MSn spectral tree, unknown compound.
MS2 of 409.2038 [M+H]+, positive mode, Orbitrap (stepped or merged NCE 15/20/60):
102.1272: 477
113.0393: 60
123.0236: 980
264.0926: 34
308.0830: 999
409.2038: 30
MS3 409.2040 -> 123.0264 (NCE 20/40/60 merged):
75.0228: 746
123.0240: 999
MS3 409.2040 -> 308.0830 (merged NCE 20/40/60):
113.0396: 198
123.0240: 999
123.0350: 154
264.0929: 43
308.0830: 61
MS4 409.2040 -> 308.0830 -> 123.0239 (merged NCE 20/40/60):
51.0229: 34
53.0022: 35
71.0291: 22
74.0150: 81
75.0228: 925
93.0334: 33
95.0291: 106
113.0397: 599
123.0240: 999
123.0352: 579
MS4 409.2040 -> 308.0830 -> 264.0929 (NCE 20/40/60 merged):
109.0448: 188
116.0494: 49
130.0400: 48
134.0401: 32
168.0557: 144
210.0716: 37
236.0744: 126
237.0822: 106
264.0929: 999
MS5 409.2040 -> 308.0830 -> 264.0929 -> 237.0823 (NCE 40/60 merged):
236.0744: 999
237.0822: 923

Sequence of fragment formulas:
C23H26FN4O2+ -(C6H15N)-> C17H11FN3O2+ -(C10H7N3O)-> C7H4FO+
C23H26FN4O2+ -(C6H15N)-> C17H11FN3O2+ -(CO2)-> C16H11FN3+ -(CHN)-> C15H10FN2+
FORMULA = C23H25FN4O2
SMILES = CCCN(CCC)C(=O)c1cnn(-c2ccccc2)c1NC(=O)c1cccc(F)c1
NAME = 5-{[(3-fluorophenyl)carbonyl]amino}-1-phenyl-N,N-dipropyl-1H-pyrazole-4-carboxamide
